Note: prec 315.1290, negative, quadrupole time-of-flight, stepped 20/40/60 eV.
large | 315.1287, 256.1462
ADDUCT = [M-H]-
FORMULA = C16H20N4OS
SMILES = CC1(C)CCN(C(=O)Nc2nncs2)CC1c1ccccc1
